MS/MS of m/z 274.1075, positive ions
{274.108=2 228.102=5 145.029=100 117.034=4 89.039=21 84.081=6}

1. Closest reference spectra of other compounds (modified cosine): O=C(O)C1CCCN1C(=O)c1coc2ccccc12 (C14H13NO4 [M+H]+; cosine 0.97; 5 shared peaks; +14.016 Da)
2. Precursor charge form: [M+H]+
3. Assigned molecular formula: C15H15NO4
4. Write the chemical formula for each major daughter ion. 228.102 C14H14NO2+; 145.029 C9H5O2+; 117.034 C8H5O+; 89.039 C7H5+; 84.081 C5H10N+
5. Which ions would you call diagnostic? 84.081 = tetrahydropyridinium (piperidine type)
6. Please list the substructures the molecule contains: carboxylic acid, amide, benzene ring, piperidine, furan
7. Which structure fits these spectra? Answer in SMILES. O=C(O)C1CCCCN1C(=O)c1coc2ccccc12
8. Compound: (2R)-1-(1-benzofuran-3-carbonyl)piperidine-2-carboxylic acid
9. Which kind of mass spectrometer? Bruker timsTOF Pro 2
10. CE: 20/40/60 eV combined
11. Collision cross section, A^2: 158.2
